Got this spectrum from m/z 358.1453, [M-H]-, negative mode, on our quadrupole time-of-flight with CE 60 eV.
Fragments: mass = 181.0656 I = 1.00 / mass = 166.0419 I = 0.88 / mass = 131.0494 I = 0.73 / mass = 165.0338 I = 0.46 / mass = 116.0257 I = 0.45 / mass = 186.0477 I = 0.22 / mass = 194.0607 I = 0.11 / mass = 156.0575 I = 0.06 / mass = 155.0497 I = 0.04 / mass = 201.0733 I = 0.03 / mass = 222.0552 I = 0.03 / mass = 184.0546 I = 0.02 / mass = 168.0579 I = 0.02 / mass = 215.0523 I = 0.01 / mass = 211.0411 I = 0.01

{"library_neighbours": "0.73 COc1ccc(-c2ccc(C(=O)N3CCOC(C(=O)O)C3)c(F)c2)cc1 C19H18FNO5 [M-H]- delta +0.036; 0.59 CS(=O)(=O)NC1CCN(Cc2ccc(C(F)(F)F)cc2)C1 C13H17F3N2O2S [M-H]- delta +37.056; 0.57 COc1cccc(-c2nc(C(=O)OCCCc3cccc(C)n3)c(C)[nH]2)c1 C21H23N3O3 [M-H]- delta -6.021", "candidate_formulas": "C20H22FNO4 (-2.0 ppm), C12H29N3O5S2 (-6.4 ppm), C18H19F2N5O (-8.9 ppm), C13H24F3N3O3S (+9.8 ppm); 66 CHNOPSFCl formulas within 10 ppm", "formula": "C20H22FNO4", "smiles": "COc1ccc(-c2ccc(C(=O)NCC3(O)CCOCC3)c(F)c2)cc1"}
